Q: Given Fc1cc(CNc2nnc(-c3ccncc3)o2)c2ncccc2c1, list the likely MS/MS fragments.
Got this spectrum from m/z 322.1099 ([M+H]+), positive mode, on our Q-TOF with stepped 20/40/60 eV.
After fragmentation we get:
160.0570(100)(C10H7FN+) 322.1106(34)(C17H13FN5O+) 133.0459(8) 203.0622(6) 140.0506(5)
134.0423(4)
CCS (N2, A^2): 174.5
